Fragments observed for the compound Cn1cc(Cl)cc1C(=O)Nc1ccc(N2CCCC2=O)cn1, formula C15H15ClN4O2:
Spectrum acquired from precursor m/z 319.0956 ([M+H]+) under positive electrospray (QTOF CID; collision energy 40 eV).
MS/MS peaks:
161.072 (100.0) "C9H9N2O+" | 142.006 (91.1) "C6H5ClNO+" | 204.078 (85.1) | 116.027 (33.0) "C5H7ClN+" | 81.058 (11.4) "C5H7N+" | 114.011 (8.5) "C5H5ClN+"
Ion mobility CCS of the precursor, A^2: 176.7
